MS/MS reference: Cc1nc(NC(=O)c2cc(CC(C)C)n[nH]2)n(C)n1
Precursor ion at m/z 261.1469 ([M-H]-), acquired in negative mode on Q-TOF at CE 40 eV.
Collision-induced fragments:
Major: [96.044, 111.068, 123.093]
Moderate: [80.037, 81.045, 107.036, 107.061, 135.068]
Minor: [120.045, 137.047]
